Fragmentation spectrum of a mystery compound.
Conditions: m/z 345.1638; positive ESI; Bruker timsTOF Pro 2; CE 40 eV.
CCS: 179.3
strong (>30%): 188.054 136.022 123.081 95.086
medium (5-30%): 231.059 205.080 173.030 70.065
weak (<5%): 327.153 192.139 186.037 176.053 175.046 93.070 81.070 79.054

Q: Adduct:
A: [M+H]+
Q: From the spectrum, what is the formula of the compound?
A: C19H24N2O2S
Q: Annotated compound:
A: 1-[2-(1,3-benzothiazol-2-yl)pyrrolidin-1-yl]-2-(1-hydroxycyclohexyl)ethan-1-one
Q: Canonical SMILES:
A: C1CCC(c2nc3ccccc3s2)N1C(=O)CC1(O)CCCCC1
